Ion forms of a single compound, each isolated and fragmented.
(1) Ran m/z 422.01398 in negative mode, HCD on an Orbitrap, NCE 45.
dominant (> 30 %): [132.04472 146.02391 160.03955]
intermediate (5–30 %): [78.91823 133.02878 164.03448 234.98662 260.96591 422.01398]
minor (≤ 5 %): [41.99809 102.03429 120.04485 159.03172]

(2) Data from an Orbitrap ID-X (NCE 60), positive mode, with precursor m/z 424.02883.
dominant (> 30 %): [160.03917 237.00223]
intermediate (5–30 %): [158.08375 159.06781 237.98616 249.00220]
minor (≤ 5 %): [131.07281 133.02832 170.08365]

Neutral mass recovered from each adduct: 423.0213 from 422.01398 as [M-H]-; 423.0216 from 424.02883 as [M+H]+.
1. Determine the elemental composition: C20H14BrN3O3
2. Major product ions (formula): from the [M+H]+ precursor, 249.00220 C11H10BrN2+, 237.00223 C10H10BrN2+, 160.03917 C9H6NO2+, 158.08375 C10H10N2+, 133.02832 C8H5O2+
3. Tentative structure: Cc1cc(NC(=O)CN2C(=O)c3ccccc3C2=O)c2cc(Br)ccc2n1
